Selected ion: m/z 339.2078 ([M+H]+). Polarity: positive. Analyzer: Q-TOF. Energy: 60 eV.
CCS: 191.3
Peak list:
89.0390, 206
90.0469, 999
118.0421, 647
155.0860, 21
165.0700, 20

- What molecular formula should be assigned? C21H26N2O2
- Parent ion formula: C21H27N2O2+
- What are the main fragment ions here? 118.0421 C8H6O+; 90.0469 C7H6+; 89.0390 C7H5+
- Structure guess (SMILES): CCN1CCCN(C(=O)c2ccc(COc3ccccc3)cc2)CC1
- What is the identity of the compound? 1-ethyl-4-[4-(phenoxymethyl)benzoyl]-1,4-diazepane
